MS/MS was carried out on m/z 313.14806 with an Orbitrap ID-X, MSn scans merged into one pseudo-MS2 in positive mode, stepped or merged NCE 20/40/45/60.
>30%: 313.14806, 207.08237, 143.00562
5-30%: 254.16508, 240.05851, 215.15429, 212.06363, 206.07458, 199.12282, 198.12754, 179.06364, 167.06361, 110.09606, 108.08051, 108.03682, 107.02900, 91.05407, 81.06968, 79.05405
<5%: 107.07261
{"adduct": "[M+H]+", "formula": "C17H20N4S", "smiles": "Cc1cccc(NC2=NC(=S)N(CC#N)C23CCCCC3)c1", "name": "{4-[(3-methylphenyl)imino]-2-thioxo-1,3-diazaspiro[4.5]dec-1-yl}acetonitrile"}
